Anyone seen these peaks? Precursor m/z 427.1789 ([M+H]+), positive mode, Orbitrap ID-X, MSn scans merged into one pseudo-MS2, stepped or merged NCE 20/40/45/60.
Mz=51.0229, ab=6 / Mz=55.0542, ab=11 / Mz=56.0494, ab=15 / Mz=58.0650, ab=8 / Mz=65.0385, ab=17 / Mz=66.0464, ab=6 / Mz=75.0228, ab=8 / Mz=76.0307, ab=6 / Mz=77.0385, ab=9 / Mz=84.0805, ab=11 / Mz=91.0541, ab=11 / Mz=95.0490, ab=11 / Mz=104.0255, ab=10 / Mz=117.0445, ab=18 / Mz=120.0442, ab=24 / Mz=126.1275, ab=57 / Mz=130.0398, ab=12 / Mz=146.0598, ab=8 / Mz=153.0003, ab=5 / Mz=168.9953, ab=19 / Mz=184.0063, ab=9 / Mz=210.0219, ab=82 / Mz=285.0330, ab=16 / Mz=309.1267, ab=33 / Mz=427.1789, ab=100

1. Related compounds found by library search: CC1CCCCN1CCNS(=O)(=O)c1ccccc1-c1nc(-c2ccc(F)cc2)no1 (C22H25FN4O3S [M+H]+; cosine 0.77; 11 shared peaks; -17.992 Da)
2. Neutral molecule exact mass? 426.1726
3. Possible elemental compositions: C18H32Cl2F4O2 (+0.2 ppm), C21H28ClFN2O4 (-1.3 ppm), C24H27ClN2O3 (+1.4 ppm), C22H26N4O3S (-2.2 ppm); 83 CHNOPSFCl formulas within 5 ppm
4. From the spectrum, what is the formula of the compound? C22H26N4O3S
5. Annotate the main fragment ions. 285.0330 C14H9N2O3S+, 126.1275 C8H16N+, 117.0445 C7H5N2+, 91.0541 C7H7+, 84.0805 C5H10N+, 65.0385 C5H5+, 56.0494 C3H6N+, 55.0542 C4H7+
6. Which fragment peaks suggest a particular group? 84.0805 = tetrahydropyridinium (piperidine type); 77.0385 = phenyl
7. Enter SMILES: CC1CCN(CCNS(=O)(=O)c2ccccc2-c2nc(-c3ccccc3)no2)CC1
8. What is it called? N-[2-(4-METHYLPIPERIDIN-1-YL)ETHYL]-2-(3-PHENYL-1,2,4-OXADIAZOL-5-YL)BENZENE-1-SULFONAMIDE
